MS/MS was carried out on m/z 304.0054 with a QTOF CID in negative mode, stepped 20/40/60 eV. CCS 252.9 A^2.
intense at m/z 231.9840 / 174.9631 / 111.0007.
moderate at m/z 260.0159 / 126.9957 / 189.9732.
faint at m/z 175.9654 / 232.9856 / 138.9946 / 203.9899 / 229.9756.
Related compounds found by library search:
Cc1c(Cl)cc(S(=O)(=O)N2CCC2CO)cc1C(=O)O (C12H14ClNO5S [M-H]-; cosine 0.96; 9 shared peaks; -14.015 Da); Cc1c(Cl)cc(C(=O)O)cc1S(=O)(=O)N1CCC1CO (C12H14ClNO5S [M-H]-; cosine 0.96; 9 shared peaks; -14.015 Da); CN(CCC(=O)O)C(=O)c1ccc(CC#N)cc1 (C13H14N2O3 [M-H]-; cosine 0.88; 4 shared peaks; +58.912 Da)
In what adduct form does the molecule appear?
[M-H]-
Formula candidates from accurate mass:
C11H12ClNO5S (+0.7 ppm), C8H13ClFNO6S (-3.1 ppm), C9H15Cl2FNO3P (-7.8 ppm), C15H12ClNS2 (+8.9 ppm); 65 CHNOPSFCl formulas within 10 ppm
Formula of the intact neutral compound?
C11H12ClNO5S
Neutral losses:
CO2 (carbon dioxide) to 260.0159
DBE:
6
In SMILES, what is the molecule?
O=C(O)c1ccc(S(=O)(=O)N2CCC2CO)cc1Cl
